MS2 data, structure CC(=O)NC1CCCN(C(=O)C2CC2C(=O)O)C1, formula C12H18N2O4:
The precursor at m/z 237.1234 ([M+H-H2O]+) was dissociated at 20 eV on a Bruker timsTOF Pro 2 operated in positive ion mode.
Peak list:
minor [≤ 5 %]: m/z 85.066 [C5H9O+] / 124.040 [C6H6NO2+] / 195.114 [C10H15N2O2+] / 196.098 [C10H14NO3+]
moderate [5–30 %]: m/z 84.081 [C5H10N+] / 178.086 [C10H12NO2+]
major [> 30 %]: m/z 126.092 [C7H12NO+] / 237.124 [C12H17N2O3+]
